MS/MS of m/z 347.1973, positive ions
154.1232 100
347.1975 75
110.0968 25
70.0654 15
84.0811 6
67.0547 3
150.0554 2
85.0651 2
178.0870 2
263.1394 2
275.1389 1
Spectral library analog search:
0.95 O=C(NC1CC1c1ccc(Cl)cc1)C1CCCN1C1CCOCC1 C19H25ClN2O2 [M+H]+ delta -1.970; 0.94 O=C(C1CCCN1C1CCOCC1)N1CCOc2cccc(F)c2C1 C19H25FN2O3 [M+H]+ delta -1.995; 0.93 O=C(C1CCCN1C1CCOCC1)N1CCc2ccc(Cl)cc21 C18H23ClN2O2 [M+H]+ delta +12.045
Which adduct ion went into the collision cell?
[M+H]+
Give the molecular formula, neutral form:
C19H26N2O4
Motif-indicating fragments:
70.0654 = pyrrolinium (proline/pyrrolidine immonium)
What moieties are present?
ester, amide, tertiary amine, benzene ring, pyrrolidine
Annotated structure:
CCOC(=O)c1cccc(NC(=O)C2CCCN2C2CCOCC2)c1
Title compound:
ethyl 3-[1-(oxan-4-yl)pyrrolidine-2-amido]benzoate
MS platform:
Bruker timsTOF Pro 2
Collision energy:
20/40/60 eV combined
Collision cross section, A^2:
192.4
